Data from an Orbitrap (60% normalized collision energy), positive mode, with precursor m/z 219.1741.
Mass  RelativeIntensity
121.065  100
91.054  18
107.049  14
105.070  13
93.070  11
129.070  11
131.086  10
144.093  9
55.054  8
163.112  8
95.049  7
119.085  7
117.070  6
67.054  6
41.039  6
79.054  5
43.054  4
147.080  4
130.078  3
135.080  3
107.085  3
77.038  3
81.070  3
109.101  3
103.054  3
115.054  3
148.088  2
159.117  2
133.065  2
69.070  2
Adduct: [M+H]+
Neutral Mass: 218.1671
Precursor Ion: C15H23O+
Fragments: 121.065 C8H9O+, 107.049 C7H7O+, 105.070 C8H9+, 93.070 C7H9+, 91.054 C7H7+
Formula: C15H22O
Np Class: Terpenoids > Sesquiterpenoids
Smiles: CC1CCCC2=CC(=O)C3C(C3(C)C)C21C
Name: Aristolone
Reported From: Laurencia similis, Cyperus rotundus and 7 more
